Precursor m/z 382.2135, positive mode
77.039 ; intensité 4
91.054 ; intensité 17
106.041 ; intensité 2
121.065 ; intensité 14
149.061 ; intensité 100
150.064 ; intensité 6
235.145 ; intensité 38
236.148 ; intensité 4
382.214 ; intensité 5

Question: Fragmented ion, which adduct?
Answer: [M+H]+
Question: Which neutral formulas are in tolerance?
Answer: C22H27N3O3 (+2.6 ppm), C16H32ClN3O5 (+8.3 ppm), C20H26F3N3O (+9.0 ppm); 49 CHNOPSFCl formulas within 10 ppm
Question: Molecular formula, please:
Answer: C22H27N3O3
Question: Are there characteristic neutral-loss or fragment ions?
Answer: 91.054 = benzyl/tropylium; 77.039 = phenyl
Question: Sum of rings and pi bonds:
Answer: 11
Question: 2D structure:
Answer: COc1cc(C(=O)N2CCN(C(=O)NCCc3ccccc3)CC2)ccc1C
Question: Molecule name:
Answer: 4-(3-methoxy-4-methylbenzoyl)-N-(2-phenylethyl)piperazine-1-carboxamide
Question: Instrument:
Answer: Bruker timsTOF Pro 2
Question: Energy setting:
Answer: stepped 20/40/60 eV
Question: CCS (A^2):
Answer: 187.0
